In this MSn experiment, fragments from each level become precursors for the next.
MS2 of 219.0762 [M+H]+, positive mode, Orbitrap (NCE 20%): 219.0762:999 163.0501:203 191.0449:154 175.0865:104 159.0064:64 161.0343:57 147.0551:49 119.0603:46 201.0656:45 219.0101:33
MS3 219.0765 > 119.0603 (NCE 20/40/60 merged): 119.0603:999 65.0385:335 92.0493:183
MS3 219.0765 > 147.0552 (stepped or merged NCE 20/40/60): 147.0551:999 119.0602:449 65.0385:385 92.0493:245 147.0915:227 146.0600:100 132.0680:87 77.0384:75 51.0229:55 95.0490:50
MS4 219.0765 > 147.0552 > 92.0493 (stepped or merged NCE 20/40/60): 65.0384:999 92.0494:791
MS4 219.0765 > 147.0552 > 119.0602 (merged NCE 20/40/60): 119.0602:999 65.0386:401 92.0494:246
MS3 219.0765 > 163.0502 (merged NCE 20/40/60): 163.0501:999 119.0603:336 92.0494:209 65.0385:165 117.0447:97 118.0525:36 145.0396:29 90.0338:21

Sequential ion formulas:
C11H11N2O3+ -(C4H4O3)-> C7H7N2+
C11H11N2O3+ -(C3H4O2)-> C8H7N2O+ -(C2HNO)-> C6H6N+
C11H11N2O3+ -(C3H4O2)-> C8H7N2O+ -(CO)-> C7H7N2+
C11H11N2O3+ -(C3H4O)-> C8H7N2O2+
formula: C11H10N2O3
smiles: C1CC1n1c(=O)[nH]c2ccc(C(=O)O)cc21
